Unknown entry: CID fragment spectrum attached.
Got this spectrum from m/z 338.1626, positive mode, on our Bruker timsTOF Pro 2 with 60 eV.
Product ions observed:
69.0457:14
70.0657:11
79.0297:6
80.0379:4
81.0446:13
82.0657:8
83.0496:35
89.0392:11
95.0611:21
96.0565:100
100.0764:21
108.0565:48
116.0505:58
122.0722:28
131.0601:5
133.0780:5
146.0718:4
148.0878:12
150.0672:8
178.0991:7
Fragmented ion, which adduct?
[M+H]+
Neutral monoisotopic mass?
337.1539
Precursor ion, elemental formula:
C18H20N5O2+
Write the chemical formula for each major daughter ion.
116.0505 C8H6N+; 108.0565 C5H6N3+; 96.0565 C4H6N3+
Deduce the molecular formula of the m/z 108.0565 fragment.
C5H6N3+
What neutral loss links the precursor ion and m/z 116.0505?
C10H14N4O2
What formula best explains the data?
C18H19N5O2
From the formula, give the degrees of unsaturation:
12
Q: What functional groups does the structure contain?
amide; aniline nitrogen; nitrile; benzene ring; pyrimidine
Suggested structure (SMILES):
N#Cc1cccc(CC(=O)NC2CCOCC2Nc2ccncn2)c1
Identify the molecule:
2-(3-cyanophenyl)-N-[(3S,4S)-3-[(pyrimidin-4-yl)amino]oxan-4-yl]acetamide
